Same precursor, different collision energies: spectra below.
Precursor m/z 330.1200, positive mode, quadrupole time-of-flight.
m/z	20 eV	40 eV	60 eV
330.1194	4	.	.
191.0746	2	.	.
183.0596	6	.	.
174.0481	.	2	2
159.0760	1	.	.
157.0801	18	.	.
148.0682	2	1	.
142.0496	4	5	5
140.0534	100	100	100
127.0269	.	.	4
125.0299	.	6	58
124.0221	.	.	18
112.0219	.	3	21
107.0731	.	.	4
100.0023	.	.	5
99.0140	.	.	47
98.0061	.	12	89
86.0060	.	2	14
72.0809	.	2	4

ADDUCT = [M+H]+
FRAGMENTS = 124.0221 C6H6NS+, 112.0219 C5H6NS+, 86.0060 C3H4NS+
FORMULA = C13H17F2N5OS
SMILES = CCC(C)(NC(=O)Nc1cnn(CC(F)F)c1)c1nccs1
NAME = 3-[1-(2,2-difluoroethyl)-1H-pyrazol-4-yl]-1-[2-(1,3-thiazol-2-yl)butan-2-yl]urea
